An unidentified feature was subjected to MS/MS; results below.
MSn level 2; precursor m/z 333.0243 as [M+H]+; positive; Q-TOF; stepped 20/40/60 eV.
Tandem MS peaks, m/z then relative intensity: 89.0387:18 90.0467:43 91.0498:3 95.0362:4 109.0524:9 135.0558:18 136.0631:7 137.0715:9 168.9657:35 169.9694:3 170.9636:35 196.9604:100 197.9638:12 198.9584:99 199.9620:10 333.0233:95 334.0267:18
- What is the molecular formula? C15H13BrN2O2
- Top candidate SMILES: Cc1ccc(C(=O)N2CCOc3ccncc32)c(Br)c1
